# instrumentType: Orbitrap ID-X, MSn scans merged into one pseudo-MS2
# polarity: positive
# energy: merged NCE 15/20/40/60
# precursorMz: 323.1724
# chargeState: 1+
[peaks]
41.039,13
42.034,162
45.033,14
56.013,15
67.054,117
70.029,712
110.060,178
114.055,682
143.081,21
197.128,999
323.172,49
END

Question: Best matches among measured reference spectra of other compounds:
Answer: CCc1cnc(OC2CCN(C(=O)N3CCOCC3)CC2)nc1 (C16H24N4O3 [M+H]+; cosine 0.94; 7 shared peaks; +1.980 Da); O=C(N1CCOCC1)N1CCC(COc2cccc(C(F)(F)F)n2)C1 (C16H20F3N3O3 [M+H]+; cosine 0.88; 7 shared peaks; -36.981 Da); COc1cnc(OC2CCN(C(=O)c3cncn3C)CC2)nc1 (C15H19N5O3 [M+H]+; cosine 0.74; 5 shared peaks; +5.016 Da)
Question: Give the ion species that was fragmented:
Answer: [M+H]+
Question: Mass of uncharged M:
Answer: 322.1641
Question: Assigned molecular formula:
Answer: C15H22N4O4
Question: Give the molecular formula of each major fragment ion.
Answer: 197.128 C10H17N2O2+; 114.055 C5H8NO2+; 110.060 C6H8NO+; 70.029 C3H4NO+; 42.034 C2H4N+
Question: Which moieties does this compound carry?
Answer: methoxy; urea; piperidine; morpholine
Question: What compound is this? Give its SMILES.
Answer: COc1cncc(OC2CCCN(C(=O)N3CCOCC3)C2)n1
